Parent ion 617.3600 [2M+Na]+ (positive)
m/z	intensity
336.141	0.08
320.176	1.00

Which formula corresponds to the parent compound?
C18H23N3O
Can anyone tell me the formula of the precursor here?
C36H46N6NaO2+
Instrument:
Bruker timsTOF Pro 2
Which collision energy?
20 eV
CCS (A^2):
239.4
